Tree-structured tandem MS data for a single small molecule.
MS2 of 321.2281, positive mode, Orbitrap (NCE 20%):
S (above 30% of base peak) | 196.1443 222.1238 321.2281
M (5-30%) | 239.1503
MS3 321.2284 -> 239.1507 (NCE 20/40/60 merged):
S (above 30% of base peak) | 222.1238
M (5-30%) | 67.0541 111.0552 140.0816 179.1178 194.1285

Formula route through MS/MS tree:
C17H29N4O2+ -(C6H10)-> C11H19N4O2+
What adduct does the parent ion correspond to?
[M+H]+
Composition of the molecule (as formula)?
C17H28N4O2
SMILES:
CC(C)c1nnc(C2CCN(C(=O)NC3CCCCC3)CC2)o1
